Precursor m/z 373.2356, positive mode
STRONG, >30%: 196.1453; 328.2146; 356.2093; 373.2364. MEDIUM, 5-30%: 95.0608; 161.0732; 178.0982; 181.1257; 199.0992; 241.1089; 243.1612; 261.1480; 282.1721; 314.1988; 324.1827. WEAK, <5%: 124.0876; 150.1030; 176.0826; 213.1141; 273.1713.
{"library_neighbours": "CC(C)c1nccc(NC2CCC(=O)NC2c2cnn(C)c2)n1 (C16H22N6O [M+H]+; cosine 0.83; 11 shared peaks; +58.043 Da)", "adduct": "[M+H]+", "candidate_formulas": "C18H32F4O3 (-1.2 ppm), C19H28N6O2 (+2.6 ppm), C14H29ClN10 (+4.8 ppm), C16H34F2N2O3S (+6.7 ppm), C19H30F6 (+8.5 ppm); 42 CHNOPSFCl formulas within 10 ppm", "formula": "C19H28N6O2", "groups": "lactam; methoxy; pyrazole; pyrimidine", "smiles": "CC(C)(C)c1nc(COC)cc(NC2CCC(=O)NC2c2cnn(C)c2)n1", "instrument": "Bruker timsTOF Pro 2", "collision_energy": "40 eV", "ccs": "197.4"}
